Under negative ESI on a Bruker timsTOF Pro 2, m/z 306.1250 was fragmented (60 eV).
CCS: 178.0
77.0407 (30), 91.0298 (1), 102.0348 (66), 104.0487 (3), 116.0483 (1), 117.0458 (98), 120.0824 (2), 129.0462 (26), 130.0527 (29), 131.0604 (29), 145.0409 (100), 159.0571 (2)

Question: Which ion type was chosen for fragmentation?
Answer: [M-H]-
Question: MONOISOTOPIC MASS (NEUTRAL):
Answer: 307.1321
Question: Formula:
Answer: C18H17N3O2
Question: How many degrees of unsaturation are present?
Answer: 12
Question: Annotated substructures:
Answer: amide; benzene ring
Question: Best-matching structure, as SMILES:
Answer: Cc1cc(C)cc(NC(=O)Cn2c(=O)cnc3ccccc32)c1
